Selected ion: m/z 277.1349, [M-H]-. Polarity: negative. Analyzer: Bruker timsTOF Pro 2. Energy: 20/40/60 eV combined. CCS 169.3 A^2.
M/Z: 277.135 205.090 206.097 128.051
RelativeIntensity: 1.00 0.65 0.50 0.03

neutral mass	278.1419
formula	C18H18N2O
fragments	206.097 C15H12N-, 205.090 C15H11N-
smiles	CC(=O)NCC(c1ccccc1)c1c[nH]c2ccccc12
